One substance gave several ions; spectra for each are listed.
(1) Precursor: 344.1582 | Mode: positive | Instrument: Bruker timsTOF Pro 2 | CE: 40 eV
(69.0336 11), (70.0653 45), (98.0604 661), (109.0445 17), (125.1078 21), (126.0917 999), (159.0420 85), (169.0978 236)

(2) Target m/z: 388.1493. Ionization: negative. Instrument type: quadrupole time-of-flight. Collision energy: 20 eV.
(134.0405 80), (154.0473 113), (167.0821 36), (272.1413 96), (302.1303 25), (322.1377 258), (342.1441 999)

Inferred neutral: 343.1509 from 344.1582 as [M+H]+, 343.1511 from 388.1493 as [M+HCOO]-
{"formula": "C16H20F3N3O2", "fragments": "from the [M+H]+ precursor, 169.0978 C8H13N2O2+, 159.0420 C8H6F3+, 126.0917 C7H12NO+, 98.0604 C5H8NO+, 70.0653 C4H8N+", "name": "3-[3-(2-oxopyrrolidin-1-yl)propyl]-1-(2,2,2-trifluoro-1-phenylethyl)urea", "smiles": "O=C(NCCCN1CCCC1=O)NC(c1ccccc1)C(F)(F)F"}
